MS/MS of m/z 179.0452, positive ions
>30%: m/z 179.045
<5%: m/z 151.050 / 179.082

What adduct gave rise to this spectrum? [M+H]+. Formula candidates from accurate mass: C8H6N2O3 (+0.5 ppm), C6H8F2N2S (+1.7 ppm). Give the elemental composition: C8H6N2O3. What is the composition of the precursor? C8H7N2O3+. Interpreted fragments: 151.050 C7H7N2O2+. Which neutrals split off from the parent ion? CO (carbon monoxide) to 151.050. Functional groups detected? carboxylic acid; pyridine; imidazole. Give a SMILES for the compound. O=C(O)c1ccc2nc(O)cn2c1. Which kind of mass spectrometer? Orbitrap ID-X. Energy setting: NCE 15.
